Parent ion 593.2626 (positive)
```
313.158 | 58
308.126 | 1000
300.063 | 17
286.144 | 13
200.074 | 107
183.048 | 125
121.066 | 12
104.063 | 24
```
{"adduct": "[2M+Na]+", "neutral_mass": "285.1365", "formula": "C17H19NO3", "smiles": "O=C(COc1cccc2ccccc12)N1CCCC(O)C1", "name": "1-(3-hydroxypiperidin-1-yl)-2-(naphthalen-1-yloxy)ethan-1-one", "instrument": "Bruker timsTOF Pro 2", "collision_energy": "20/40/60 eV combined", "ccs": "235.2"}
